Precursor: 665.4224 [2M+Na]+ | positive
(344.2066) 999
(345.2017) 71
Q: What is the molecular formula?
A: C16H27N5O2
Q: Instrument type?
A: Bruker timsTOF Pro 2
Q: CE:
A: 20 eV
Q: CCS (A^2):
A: 256.8
